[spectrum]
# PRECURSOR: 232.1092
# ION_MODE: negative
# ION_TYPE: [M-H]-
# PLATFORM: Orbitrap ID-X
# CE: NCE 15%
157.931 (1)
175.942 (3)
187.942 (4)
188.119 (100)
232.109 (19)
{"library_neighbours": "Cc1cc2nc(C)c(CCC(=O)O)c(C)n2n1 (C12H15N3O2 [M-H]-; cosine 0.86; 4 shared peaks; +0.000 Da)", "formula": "C12H15N3O2", "fragments": "188.119 C11H14N3-", "neutral_losses": "CO2 (carbon dioxide) to 188.119", "smiles": "CCc1cc(C(=O)O)c2c(C)nn(CC)c2n1"}
